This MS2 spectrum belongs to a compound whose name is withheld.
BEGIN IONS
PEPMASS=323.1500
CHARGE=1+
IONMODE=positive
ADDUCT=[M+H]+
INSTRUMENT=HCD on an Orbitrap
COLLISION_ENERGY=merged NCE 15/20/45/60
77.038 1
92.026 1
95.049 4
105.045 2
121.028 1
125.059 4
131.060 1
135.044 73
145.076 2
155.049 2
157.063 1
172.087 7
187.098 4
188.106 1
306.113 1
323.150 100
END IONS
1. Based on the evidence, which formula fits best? C18H18N4O2
2. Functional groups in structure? amide, methoxy, benzene ring, pyridine, pyrazole
3. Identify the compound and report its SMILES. COc1ccc(C(=O)NCc2cncc(-c3cnn(C)c3)c2)cc1
